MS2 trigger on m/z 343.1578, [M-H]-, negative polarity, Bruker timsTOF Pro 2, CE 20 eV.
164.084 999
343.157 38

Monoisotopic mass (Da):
344.1649
What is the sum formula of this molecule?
C18H21FN4O2
Q: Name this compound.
6-({[(1R)-1-(4-fluoro-2-methylphenyl)ethyl]carbamoyl}amino)-N,N-dimethylpyridine-3-carboxamide
Give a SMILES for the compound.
Cc1cc(F)ccc1C(C)NC(=O)Nc1ccc(C(=O)N(C)C)cn1
